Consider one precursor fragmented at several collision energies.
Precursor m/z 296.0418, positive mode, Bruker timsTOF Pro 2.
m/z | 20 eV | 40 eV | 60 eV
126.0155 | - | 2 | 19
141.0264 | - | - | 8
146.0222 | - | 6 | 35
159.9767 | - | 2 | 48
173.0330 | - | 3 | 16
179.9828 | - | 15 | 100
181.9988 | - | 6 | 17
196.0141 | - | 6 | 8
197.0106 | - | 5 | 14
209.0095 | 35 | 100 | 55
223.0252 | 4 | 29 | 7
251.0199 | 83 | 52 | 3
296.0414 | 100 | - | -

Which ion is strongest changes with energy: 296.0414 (C10H10ClF3N3O2+) at the low end, 179.9828 (C6H2ClF3N+) at the high end.
Question: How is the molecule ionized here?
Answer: [M+H]+
Question: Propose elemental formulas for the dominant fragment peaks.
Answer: 251.0199 C9H7ClF3N2O+, 223.0252 C8H7ClF3N2+, 209.0095 C7H5ClF3N2+, 197.0106 C8H6ClN2O2+, 181.9988 C6H4ClF3N+, 179.9828 C6H2ClF3N+, 173.0330 C7H4F3N2+, 146.0222 C6H3F3N+
Question: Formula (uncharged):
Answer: C10H9ClF3N3O2
Question: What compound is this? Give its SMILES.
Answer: NC(=O)C1(O)CN(c2ncc(C(F)(F)F)cc2Cl)C1
